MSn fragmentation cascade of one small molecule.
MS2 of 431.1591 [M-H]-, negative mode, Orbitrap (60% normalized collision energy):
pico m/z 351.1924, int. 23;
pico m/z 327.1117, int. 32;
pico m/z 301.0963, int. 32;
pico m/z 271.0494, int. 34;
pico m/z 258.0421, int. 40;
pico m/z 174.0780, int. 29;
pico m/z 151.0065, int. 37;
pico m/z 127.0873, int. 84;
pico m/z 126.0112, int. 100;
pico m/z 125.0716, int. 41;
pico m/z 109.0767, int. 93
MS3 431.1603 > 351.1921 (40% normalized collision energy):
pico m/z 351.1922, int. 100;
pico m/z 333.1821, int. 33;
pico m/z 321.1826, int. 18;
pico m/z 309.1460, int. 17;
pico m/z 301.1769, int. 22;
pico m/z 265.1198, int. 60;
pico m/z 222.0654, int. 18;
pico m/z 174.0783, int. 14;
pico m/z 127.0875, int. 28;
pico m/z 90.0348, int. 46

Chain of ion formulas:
C20H24ClN6O3- -(CHClO2)-> C19H23N6O-
Determine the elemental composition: C20H25ClN6O3. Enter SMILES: CC(C)C(CO)Nc1nc(Nc2ccc(C(=O)O)c(Cl)c2)c2ncn(C(C)C)c2n1. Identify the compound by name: Purvalanol B.
